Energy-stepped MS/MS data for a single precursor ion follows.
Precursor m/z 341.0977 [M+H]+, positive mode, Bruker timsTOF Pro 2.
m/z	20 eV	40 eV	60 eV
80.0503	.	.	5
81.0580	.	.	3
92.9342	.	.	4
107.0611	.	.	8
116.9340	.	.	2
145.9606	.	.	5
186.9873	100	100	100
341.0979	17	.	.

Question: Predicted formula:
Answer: C14H21BrN4O
Question: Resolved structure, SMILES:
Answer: Cn1nc(C)c(Br)c1CN1CCCC2C(=O)N(C)CC21
